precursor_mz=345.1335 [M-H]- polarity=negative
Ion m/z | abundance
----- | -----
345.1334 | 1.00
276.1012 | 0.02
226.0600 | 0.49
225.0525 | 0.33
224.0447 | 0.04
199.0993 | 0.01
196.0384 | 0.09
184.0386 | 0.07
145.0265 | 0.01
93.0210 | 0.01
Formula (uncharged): C18H17F3N4. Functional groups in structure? secondary amine, benzene ring, trifluoromethyl. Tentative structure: Cc1ccccc1CNC(c1cccc(C(F)(F)F)c1)c1nnc[nH]1. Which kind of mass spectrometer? Bruker timsTOF Pro 2. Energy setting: 20/40/60 eV combined. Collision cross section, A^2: 182.1.
